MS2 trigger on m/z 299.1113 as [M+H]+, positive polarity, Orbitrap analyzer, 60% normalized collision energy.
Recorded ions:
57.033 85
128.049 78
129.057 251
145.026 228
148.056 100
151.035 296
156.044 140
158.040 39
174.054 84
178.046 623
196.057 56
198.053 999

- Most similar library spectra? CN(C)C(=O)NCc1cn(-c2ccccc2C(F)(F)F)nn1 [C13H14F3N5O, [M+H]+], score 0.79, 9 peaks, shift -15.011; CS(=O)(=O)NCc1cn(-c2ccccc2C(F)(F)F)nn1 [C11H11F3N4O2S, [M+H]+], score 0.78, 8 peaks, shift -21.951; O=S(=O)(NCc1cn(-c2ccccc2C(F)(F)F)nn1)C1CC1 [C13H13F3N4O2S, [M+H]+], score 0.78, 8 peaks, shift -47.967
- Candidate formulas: C13H13F3N4O (-0.4 ppm), C9H19ClN4O5 (-1.3 ppm), C15H17ClF2N2 (-2.7 ppm), C9H20FN4O2PS (+3.9 ppm); 20 CHNOPSFCl formulas within 5 ppm
- Molecular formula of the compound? C13H13F3N4O
- Which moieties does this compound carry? amide, benzene ring, trifluoromethyl
- Identify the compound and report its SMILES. CCC(=O)NCc1cn(-c2cccc(C(F)(F)F)c2)nn1
